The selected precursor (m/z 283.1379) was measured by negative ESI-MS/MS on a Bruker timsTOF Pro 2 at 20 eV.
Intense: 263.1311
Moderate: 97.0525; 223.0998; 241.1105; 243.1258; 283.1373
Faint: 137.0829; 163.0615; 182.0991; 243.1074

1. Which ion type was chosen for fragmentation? [M-H]-
2. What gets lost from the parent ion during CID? FH (hydrogen fluoride) to 263.1311
3. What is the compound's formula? C13H18F2N4O
4. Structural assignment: O=C(NCc1nncn1C1CC1)C1CCCC(F)(F)C1
